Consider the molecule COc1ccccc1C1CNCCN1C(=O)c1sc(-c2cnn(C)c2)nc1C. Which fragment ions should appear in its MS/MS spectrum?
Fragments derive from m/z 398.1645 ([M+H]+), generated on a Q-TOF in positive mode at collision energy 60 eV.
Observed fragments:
strong (>30%): 137.017 178.043 206.038
medium (5-30%): 70.996 108.056 249.081
weak (<5%): 110.007 134.072
Ion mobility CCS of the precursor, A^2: 201.2
